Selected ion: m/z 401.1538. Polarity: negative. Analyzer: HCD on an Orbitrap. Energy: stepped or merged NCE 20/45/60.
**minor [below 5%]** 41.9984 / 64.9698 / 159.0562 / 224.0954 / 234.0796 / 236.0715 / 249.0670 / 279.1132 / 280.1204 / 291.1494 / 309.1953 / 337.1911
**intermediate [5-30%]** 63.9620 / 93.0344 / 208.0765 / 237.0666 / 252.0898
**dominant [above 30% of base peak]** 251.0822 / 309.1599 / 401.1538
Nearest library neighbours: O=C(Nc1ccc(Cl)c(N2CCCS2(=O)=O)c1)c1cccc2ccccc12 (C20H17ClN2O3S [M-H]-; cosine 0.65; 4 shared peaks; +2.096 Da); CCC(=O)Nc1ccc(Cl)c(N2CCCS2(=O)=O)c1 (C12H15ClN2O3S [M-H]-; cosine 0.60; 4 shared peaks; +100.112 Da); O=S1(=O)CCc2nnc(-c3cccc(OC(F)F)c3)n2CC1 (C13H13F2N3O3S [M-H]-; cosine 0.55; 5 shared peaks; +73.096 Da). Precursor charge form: [M-H]-. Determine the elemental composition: C21H26N2O4S. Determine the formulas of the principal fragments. 309.1599 C19H21N2O2-; 251.0822 C15H11N2O2-; 237.0666 C14H9N2O2-. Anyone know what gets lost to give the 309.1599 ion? C2H4O2S. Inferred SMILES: c1cc(C)c(NC(=O)c2ccc(OCCCC)cc2)cc1N1CCCS1(=O)=O.
